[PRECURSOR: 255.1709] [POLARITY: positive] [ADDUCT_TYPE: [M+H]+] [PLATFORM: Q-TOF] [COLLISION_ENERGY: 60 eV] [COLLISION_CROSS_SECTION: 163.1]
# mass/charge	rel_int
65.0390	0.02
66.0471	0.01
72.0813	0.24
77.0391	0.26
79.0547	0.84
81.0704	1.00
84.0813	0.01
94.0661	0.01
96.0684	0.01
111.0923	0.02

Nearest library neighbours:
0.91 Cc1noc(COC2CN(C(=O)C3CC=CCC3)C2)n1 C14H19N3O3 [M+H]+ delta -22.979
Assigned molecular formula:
C13H22N2O3
Any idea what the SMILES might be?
CC1(C)CNC(=O)C1NC(=O)C1CCC(O)CC1
